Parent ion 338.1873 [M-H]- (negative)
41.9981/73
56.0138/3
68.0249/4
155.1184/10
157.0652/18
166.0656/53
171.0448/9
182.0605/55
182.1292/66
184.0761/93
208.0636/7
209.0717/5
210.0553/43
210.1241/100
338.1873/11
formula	C20H25N3O2
fragments	210.1241 C10H16N3O2-; 184.0761 C12H10NO-; 182.1292 C9H16N3O-; 182.0605 C12H8NO-; 41.9981 CNO-
smiles	CN1CCC(CNC(=O)CNC(=O)c2ccc3ccccc3c2)CC1
instrument	Orbitrap ID-X
collision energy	45% (normalized)
